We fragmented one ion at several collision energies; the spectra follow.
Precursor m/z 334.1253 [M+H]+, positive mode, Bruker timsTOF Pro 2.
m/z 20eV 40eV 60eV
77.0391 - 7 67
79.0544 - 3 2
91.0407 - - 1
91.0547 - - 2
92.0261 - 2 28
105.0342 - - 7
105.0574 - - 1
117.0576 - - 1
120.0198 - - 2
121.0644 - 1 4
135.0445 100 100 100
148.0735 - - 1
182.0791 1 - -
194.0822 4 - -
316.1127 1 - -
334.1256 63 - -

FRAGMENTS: 135.0445 C8H7O2+, 92.0261 C6H4O+, 77.0391 C6H5+
FORMULA: C18H17F2NO3
SMILES: COc1ccccc1C(=O)N1CC(O)CC1c1cc(F)ccc1F
